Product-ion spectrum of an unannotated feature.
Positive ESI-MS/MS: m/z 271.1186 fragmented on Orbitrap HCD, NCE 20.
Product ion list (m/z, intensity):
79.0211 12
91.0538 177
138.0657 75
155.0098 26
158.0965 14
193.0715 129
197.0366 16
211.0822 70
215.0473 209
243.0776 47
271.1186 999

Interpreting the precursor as [M+H]+ gives M = 271.1186 - 1.0073, i.e. 270.1113 Da.
The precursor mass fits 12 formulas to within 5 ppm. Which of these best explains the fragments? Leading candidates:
C14H22OS2 +0.4 ppm, 41%
C14H14N4O2 -1.3 ppm, 51%
C9H15ClN8 +1.9 ppm, 39%
C6H16ClFN8O -2.4 ppm, 50%
C11H23FO2S2 -3.8 ppm, 27%
Formula C14H14N4O2 matches the most product ion signal (-1.3 ppm, 10 rings plus double bonds).
Going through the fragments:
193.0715 C8H9N4O2+, loss of benzene (C6H6)
91.0538 C7H7+, loss of C7H8N4O2; benzyl/tropylium
Name: 1-Benzyltheobromine; Formula: C14H14N4O2; SMILES: Cn1cnc2c1c(=O)n(Cc1ccccc1)c(=O)n2C
